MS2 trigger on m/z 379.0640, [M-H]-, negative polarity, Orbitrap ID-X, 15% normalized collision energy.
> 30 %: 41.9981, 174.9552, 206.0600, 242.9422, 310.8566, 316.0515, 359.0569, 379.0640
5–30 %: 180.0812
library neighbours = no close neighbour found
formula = C21H14ClFN2O2
fragments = 180.0812 C13H10N-, 41.9981 CNO-
diagnostic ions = 41.9981 = cyanate
smiles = O=C(NC(=O)c1c(F)cccc1Cl)NC1c2ccccc2-c2ccccc21
